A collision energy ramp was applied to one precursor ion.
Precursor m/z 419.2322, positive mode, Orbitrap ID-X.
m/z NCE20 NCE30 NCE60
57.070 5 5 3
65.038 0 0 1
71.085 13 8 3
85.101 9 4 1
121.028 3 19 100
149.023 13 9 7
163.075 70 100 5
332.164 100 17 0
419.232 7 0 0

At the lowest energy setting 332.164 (C22H22NO2+) is the base peak; at the highest, 121.028 (C7H5O2+) is.
Q: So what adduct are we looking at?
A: [M+H]+
Q: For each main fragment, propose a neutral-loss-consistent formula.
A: 332.164 C22H22NO2+; 163.075 C10H11O2+; 121.028 C7H5O2+
Q: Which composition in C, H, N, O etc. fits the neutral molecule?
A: C26H30N2O3
Q: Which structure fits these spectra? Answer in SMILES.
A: CC(C)Oc1ccc(C(=O)NCC(c2cccc3ccccc23)N2CCOCC2)cc1
